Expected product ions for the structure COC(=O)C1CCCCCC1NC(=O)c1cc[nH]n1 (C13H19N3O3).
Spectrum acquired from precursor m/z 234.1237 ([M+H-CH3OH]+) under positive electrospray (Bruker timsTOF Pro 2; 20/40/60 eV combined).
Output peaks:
strong (>30%): 95.0858 [C7H11+] 123.0810 [C8H11O+]
medium (5-30%): 67.0546 [C5H7+] 77.0386 [C6H5+] 93.0703 [C7H9+] 95.0242 [C4H3N2O+] 112.0512 [C4H6N3O+] 234.1251 [C12H16N3O2+]
weak (<5%): 65.0391 [C5H5+] 79.0542 [C6H7+] 91.0547 [C7H7+]
